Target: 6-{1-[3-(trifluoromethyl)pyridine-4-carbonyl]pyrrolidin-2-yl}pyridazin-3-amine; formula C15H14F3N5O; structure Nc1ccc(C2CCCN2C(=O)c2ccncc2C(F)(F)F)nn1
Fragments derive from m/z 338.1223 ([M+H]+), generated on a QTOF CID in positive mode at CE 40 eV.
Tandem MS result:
strong (>30%): 133.064 148.088
medium (5-30%): 131.061 [C8H7N2+] 146.072
weak (<5%): 121.076 [C7H9N2+] 174.017 [C7H3F3NO+]
CCS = 168.7
